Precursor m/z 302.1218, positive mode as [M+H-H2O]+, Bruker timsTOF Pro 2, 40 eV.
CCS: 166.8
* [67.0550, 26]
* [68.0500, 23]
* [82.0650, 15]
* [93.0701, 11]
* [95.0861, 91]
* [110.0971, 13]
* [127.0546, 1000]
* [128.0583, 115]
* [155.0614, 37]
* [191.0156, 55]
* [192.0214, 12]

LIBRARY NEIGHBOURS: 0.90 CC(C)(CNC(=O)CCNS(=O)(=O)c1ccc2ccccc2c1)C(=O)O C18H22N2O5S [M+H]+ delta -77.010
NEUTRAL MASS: 319.1242
CANDIDATE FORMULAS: C17H21NO3S (+2.7 ppm), C13H21NO8 (-5.1 ppm), C18H14FN5 (+5.5 ppm), C11H22N5O2PS (+6.0 ppm), C9H18ClN9O2 (-6.6 ppm); 41 CHNOPSFCl formulas within 10 ppm
FORMULA: C17H21NO3S
FRAGMENTS: 191.0156 C10H7O2S+; 127.0546 C10H7+; 95.0861 C7H11+
NAME: N-[(3-hydroxycyclohexyl)methyl]naphthalene-2-sulfonamide
SMILES: O=S(=O)(NCC1CCCC(O)C1)c1ccc2ccccc2c1
